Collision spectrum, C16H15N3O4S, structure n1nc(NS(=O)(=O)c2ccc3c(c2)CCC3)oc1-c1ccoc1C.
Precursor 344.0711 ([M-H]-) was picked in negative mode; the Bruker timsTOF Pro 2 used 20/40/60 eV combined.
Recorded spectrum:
BEGIN PEAKS
• 344.0714/100
• 181.0330/94
• 221.0397/79
• 163.0391/22
• 117.0717/10
• 63.9635/4
• 103.9689/4
• 157.0772/3
• 133.0657/3
END PEAKS
Collision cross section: 183.4
